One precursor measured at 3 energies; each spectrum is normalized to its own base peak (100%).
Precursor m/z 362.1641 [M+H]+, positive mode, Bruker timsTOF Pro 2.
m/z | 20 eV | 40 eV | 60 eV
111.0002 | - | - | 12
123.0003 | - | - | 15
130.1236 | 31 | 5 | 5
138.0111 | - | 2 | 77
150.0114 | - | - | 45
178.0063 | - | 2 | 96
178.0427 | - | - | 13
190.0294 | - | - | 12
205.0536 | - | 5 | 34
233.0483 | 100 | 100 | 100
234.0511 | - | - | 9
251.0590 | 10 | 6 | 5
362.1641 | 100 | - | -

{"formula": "C19H24ClN3O2", "smiles": "CCc1[nH]c(-c2ccc(Cl)cc2)nc1C(=O)N1CCC(CO)CC1C"}
